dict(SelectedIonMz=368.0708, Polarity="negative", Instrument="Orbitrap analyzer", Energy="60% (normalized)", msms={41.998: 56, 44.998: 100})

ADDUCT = [M+HCOO]-
FORMULA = C16H15ClFNO3
PRECURSOR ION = C17H16ClFNO5-
GROUPS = amide; alcohol; benzene ring; furan; aryl fluoride; aryl chloride
SMILES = c1ccc(Cl)c(C(=O)NCC2(O)CCCc3occc32)c1F
